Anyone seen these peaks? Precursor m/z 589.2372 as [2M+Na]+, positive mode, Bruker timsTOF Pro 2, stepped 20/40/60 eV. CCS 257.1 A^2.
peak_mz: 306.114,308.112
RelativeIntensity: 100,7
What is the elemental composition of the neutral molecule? C14H21NO3S
Report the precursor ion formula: C28H42N2NaO6S2+
Formula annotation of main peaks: 306.114 C14H21NNaO3S+
